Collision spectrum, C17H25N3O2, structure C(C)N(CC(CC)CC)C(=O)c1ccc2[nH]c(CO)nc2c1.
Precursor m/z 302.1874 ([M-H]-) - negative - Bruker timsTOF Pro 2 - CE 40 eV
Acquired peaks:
m/z          intensité
=========================
116.0381     132
117.0457     168
144.0330     85
172.0517     195
200.0833     407
230.0934     55
244.1453     54
272.1771     999
Collision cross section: 180.4
